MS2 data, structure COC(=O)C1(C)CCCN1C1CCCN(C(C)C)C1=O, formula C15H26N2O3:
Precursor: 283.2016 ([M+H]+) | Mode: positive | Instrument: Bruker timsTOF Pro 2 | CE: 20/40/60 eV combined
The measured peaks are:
mass_to_charge: [82.0657,83.0732,84.0811,112.1128,114.1285,122.0972,136.1130,181.1347,196.1341,223.1816,255.2072,283.2019]
intensity: [5,2,3,22,3,2,5,4,18,100,4,60]
assignment: ["C5H8N+","C5H9N+","C5H10N+","C7H14N+","C7H16N+","C8H12N+","C9H14N+","C10H17N2O+","C11H18NO2+","C13H23N2O+","C14H27N2O2+","C15H27N2O3+"]
